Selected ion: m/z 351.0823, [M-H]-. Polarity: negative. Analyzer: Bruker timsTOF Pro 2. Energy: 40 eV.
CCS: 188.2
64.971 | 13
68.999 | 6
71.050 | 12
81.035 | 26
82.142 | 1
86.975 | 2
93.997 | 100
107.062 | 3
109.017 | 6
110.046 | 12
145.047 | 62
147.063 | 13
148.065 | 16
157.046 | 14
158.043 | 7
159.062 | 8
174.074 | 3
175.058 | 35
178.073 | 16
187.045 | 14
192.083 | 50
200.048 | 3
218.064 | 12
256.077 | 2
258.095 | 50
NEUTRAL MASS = 352.0893
CANDIDATE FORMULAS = C16H14F6O2 (-0.6 ppm), C16H17FN2O4S (+0.8 ppm), C13H18F2N2O5S (-2.5 ppm); 116 CHNOPSFCl formulas within 10 ppm
FORMULA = C16H17FN2O4S
FRAGMENTS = 192.083 C11H11FNO-, 175.058 C11H8FO-, 145.047 C10H6F-, 93.997 CH4NO2S-, 81.035 C5H5O-
SMILES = CNS(=O)(=O)c1cc(C(=O)N(Cc2cccc(F)c2)C2CC2)co1
